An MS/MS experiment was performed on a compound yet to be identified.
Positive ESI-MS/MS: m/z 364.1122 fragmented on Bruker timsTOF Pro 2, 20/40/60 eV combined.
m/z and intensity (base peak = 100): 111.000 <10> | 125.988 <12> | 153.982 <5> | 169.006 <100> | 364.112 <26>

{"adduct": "[M+H]+", "formula": "C19H19ClFNO3", "smiles": "COc1ccc(Cl)cc1C(=O)N1CCC(Oc2cccc(F)c2)CC1"}
